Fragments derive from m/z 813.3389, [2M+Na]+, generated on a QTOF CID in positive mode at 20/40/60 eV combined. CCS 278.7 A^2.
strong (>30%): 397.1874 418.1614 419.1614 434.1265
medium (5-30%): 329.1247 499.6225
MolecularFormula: C23H25NO5
Main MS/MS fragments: 418.1614 C23H25NNaO5+
